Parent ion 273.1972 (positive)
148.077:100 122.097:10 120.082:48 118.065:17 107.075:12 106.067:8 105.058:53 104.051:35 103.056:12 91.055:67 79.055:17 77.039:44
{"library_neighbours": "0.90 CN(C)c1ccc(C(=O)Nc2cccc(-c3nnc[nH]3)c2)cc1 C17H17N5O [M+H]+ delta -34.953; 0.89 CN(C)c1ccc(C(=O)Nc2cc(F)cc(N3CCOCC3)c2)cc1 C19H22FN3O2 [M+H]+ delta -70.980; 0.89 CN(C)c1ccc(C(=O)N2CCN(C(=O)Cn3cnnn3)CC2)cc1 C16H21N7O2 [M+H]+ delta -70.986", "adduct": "[M+H-H2O]+", "formula": "C17H26N2O2", "diagnostic_ions": "77.039 = phenyl", "groups": "amide, alcohol, aniline nitrogen, benzene ring", "smiles": "c1(C(=O)NCC(C)(O)C2CCCC2)ccc(N(C)C)cc1", "instrument": "Bruker timsTOF Pro 2", "collision_energy": "60 eV", "ccs": "170.8"}
